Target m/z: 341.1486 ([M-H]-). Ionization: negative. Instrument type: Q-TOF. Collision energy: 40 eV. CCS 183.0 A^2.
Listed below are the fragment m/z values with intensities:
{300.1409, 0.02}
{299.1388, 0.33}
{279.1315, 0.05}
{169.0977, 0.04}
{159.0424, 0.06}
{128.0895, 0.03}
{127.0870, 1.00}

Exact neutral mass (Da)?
342.1555
Composition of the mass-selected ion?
C17H20F3N2O2-
How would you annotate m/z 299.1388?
C15H18F3N2O-
Based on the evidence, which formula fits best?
C17H21F3N2O2
Groups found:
amide; benzene ring; piperidine; trifluoromethyl
Structural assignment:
CC(=O)N1CCCC(C(=O)NCc2ccc(C(F)(F)F)cc2C)C1
Name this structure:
1-acetyl-N-{[2-methyl-4-(trifluoromethyl)phenyl]methyl}piperidine-3-carboxamide
